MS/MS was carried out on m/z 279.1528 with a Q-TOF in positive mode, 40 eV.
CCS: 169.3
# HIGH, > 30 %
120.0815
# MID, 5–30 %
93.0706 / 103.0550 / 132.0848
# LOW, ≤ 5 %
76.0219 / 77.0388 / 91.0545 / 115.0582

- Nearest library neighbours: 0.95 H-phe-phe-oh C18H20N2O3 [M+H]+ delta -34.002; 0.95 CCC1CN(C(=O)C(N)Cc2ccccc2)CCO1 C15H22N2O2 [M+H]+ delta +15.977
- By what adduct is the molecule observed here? [M+H]+
- Which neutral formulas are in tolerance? C15H22N2OS (+0.9 ppm), C10H17F3N6 (-4.2 ppm), C12H20F2N2O3 (+4.8 ppm), C8H19FN8S (+6.4 ppm), C16H23O2P (+7.0 ppm); 18 CHNOPSFCl formulas within 10 ppm
- Which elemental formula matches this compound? C15H22N2OS
- If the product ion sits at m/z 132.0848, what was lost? C9H9NO
- Characteristic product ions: 120.0815 = phenylalanine immonium; 91.0545 = benzyl/tropylium; 77.0388 = phenyl
- Predicted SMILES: c1ccccc1CC(N)C(=O)N1CCSC(CC)C1
- Name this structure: (2S)-2-amino-1-(2-ethylthiomorpholin-4-yl)-3-phenylpropan-1-one
